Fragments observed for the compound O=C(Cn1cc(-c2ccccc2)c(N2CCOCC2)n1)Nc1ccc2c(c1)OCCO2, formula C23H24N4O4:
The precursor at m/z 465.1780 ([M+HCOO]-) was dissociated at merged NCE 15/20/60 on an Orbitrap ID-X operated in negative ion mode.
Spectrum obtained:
above 30% of base peak: 149.011,419.173 | 5-30%: 122.024,155.061,228.113,391.140 | below 5%: 44.998,121.016,128.050,147.032,150.019,156.068,157.076,173.071,197.095,198.102
